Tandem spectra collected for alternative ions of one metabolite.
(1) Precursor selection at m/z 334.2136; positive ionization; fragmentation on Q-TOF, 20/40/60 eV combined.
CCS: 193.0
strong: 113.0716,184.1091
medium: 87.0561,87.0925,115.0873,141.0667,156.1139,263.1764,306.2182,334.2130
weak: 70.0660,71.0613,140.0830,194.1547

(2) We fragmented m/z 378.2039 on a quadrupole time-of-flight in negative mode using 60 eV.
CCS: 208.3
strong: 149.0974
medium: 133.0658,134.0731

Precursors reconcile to 333.2063 from 334.2136 as [M+H]+, 333.2057 from 378.2039 as [M+HCOO]-.
- Identify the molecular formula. C18H27N3O3
- Label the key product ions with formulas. from the [M+HCOO]- precursor, 149.0974 C10H13O-; 134.0731 C7H8N3-; 133.0658 C9H9O-
- Name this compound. N-[2-(3-tert-butylphenoxy)ethyl]-2-methyl-3-oxopiperazine-1-carboxamide
- 2D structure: CC1C(=O)NCCN1C(=O)NCCOc1cccc(C(C)(C)C)c1
